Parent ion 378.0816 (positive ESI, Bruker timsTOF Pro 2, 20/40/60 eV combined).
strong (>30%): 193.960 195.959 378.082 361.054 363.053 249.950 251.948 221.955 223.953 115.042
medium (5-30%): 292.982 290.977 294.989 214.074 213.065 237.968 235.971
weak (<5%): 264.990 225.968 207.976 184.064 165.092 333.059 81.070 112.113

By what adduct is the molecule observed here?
[M+H]+
Monoisotopic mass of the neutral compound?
377.0739
Determine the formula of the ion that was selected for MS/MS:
C17H21BrN3O2+
Q: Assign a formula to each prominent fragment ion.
361.054 C17H18BrN2O2+, 294.989 C15H8BrN2+, 290.977 C12H8BrN2O2+, 249.950 C10H5BrNO2+, 221.955 C9H5BrNO+, 214.074 C12H10N2O2+, 193.960 C8H5BrN+, 115.042 C8H5N+
Write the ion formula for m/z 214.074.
C12H10N2O2+
Detected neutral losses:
H3N (ammonia) to 361.054
Neutral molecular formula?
C17H20BrN3O2
rdbe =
9
Q: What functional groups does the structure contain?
amide, primary amine, benzene ring, pyridine, piperidine, aryl bromide
In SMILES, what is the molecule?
CC(N)C1CCCN(C(=O)c2cc(=O)[nH]c3c(Br)cccc23)C1
